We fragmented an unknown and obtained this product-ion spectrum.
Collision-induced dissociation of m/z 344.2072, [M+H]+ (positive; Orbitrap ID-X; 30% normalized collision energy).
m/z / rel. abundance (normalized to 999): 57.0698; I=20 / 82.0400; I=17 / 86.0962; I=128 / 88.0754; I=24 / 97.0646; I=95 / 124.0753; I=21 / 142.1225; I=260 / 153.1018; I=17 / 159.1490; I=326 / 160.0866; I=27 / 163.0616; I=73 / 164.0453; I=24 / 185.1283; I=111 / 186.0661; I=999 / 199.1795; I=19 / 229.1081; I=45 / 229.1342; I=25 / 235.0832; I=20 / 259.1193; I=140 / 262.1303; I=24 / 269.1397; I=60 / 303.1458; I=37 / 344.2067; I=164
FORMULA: C18H25N5O2
SMILES: COCCN1CCC(NC(=O)c2cnn(-c3ccccc3)c2N)CC1
